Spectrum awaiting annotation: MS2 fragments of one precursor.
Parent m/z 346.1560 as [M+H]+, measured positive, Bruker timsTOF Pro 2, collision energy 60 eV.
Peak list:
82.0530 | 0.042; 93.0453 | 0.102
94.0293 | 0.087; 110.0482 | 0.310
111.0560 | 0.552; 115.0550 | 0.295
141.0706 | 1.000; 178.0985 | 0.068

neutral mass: 345.1477
fragments: 141.0706 C11H9+; 111.0560 C5H7N2O+; 110.0482 C5H6N2O+; 94.0293 C5H4NO+; 93.0453 C5H5N2+
formula: C21H19N3O2
smiles: N#CCCCOc1cccnc1NC(=O)Cc1cccc2ccccc12
